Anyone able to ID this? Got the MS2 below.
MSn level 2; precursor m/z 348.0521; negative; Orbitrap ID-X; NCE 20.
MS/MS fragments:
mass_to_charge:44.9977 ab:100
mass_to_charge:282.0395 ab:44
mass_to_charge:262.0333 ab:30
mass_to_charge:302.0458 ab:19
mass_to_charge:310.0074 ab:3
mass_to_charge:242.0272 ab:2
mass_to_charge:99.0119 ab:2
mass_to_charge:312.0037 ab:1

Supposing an [M+HCOO]- ion, M works out to 348.0521 - 44.9982 = 303.0539 Da.
formula_candidates=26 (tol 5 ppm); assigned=C13H12F3NO2S; error=-0.6 ppm; rdbe=7
Consistent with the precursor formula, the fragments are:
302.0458 C13H11F3NO2S-, loss of formic acid from the adduct (CH2O2)
282.0395 C13H10F2NO2S-, loss of CH3FO2
Result: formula C13H12F3NO2S, SMILES FC(F)(F)CCC(=O)NCc1cc(-c2ccco2)cs1
